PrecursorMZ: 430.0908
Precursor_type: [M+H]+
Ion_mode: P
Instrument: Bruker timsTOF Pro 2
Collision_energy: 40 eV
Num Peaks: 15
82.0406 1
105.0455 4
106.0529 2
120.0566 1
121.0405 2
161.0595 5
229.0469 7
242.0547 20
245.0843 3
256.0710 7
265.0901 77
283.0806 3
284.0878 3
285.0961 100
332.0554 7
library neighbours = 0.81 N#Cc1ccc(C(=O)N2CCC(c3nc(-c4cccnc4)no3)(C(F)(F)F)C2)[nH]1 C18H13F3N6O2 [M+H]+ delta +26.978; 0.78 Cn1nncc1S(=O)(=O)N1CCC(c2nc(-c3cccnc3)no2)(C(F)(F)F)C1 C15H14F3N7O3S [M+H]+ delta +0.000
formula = C15H14F3N7O3S
fragments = 332.0554 C12H10N7O3S+; 285.0961 C12H12F3N4O+; 265.0901 C12H11F2N4O+
groups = sulfonamide; pyridine; pyrrolidine; trifluoromethyl
smiles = Cn1nncc1S(=O)(=O)N1CCC(c2nc(-c3ccncc3)no2)(C(F)(F)F)C1
